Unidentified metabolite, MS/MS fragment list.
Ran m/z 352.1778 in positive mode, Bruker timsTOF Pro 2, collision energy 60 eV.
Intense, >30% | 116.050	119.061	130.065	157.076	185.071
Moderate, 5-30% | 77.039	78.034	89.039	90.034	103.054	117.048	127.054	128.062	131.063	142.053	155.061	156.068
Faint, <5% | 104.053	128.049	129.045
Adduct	[M+H]+
Formula	C19H21N5O2
Smiles	COC1CC(c2ncc[nH]2)N(C(=O)c2ccc(-n3nccc3C)cc2)C1
